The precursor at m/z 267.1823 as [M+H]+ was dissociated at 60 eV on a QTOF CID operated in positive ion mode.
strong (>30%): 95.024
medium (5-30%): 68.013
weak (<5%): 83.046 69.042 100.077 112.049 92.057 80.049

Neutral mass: 266.1743. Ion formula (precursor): C13H23N4O2+. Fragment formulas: 95.024 C4H3N2O+. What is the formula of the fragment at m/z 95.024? C4H3N2O+. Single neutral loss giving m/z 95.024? C9H20N2O. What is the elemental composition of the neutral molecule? C13H22N4O2. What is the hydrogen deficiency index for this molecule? 5. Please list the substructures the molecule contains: amide, pyrazole. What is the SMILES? CC(C)Cn1cc(C(=O)NC(C)(C)CC(N)=O)cn1.
